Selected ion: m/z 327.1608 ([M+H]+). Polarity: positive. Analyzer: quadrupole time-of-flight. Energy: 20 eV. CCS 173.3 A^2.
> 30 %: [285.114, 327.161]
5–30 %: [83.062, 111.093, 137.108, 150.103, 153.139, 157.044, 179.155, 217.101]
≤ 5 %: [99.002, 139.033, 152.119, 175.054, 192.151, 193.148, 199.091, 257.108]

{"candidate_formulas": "C13H22N6O2S (+3.2 ppm), C18H24F2OS (+5.9 ppm), C10H20F2N6O4 (+6.5 ppm), C16H24FN2O2P (-7.4 ppm), C14H31O2PS2 (+9.9 ppm); 43 CHNOPSFCl formulas within 10 ppm", "formula": "C13H22N6O2S", "rdbe": "6", "smiles": "c1nc(S(=O)(=O)C(C)c2nnnn2C)n(C(C)C)c1C(C)C", "name": "5-(1-{[1,5-bis(propan-2-yl)-1H-imidazol-2-yl]sulfonyl}ethyl)-1-methyl-1H-1,2,3,4-tetrazole"}
